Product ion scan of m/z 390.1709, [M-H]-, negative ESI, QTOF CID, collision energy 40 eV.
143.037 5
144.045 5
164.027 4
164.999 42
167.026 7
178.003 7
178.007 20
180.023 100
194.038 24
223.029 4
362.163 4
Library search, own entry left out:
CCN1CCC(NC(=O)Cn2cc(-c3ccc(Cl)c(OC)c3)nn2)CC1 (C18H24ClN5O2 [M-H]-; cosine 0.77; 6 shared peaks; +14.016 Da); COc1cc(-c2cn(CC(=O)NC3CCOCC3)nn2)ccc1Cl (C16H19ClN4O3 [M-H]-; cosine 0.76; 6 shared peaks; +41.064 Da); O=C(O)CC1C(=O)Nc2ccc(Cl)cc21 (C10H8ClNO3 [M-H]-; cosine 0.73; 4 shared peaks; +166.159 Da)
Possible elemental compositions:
C24H25NO4 (-0.5 ppm), C19H26ClN5O2 (+1.7 ppm), C14H26ClF4N5O (+5.0 ppm), C11H27ClFN7O5 (+9.1 ppm); 89 CHNOPSFCl formulas within 10 ppm
Assigned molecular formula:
C19H26ClN5O2
Inferred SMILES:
COc1ccc(Cl)c(-c2cn(CC(=O)NC3CCN(C(C)C)CC3)nn2)c1
Compound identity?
2-[4-(2-chloro-5-methoxyphenyl)-1H-1,2,3-triazol-1-yl]-N-[1-(propan-2-yl)piperidin-4-yl]acetamide
